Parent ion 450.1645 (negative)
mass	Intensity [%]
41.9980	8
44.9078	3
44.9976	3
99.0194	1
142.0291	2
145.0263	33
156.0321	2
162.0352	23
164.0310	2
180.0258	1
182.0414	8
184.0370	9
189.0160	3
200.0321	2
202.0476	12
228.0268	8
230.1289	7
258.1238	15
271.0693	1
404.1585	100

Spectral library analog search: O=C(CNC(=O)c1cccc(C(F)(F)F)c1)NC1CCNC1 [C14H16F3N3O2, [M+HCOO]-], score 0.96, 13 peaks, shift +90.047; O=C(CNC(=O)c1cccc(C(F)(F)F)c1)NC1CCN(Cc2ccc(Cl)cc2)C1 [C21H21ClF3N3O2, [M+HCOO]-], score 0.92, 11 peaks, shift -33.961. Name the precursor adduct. [M+HCOO]-. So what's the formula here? C21H22F3N3O2. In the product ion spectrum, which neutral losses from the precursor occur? CH2O2 (formic acid from the adduct) to 404.1585. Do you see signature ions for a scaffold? 41.9980 = cyanate. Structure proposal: O=C(CNC(=O)c1cccc(C(F)(F)F)c1)NC1CCN(Cc2ccccc2)C1. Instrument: Orbitrap ID-X. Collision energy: NCE 15/20/60 merged.
